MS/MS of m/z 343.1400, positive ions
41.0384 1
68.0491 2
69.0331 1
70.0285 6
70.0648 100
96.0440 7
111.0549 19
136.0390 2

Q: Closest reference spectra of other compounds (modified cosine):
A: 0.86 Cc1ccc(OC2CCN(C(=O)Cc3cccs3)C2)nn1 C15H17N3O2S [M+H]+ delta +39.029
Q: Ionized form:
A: [M+H]+
Q: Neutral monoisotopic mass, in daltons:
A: 342.1328
Q: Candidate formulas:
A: C17H18N4O4 (-0.2 ppm), C14H22ClF3N2O2 (+1.6 ppm), C12H19ClN8O2 (+2.3 ppm), C11H19N8O3P (+2.8 ppm), C20H17F3N2 (-4.9 ppm); 35 CHNOPSFCl formulas within 5 ppm
Q: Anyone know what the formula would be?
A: C17H18N4O4
Q: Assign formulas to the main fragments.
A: 111.0549 C5H7N2O+; 96.0440 C5H6NO+; 70.0648 C4H8N+; 70.0285 C3H4NO+
Q: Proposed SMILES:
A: Cc1nccc(OC2CCN(C(=O)Nc3ccc4c(c3)OCO4)C2)n1
Q: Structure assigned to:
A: N-(2H-1,3-benzodioxol-5-yl)-3-[(2-methylpyrimidin-4-yl)oxy]pyrrolidine-1-carboxamide
Q: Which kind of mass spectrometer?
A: Orbitrap ID-X
Q: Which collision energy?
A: NCE 60%
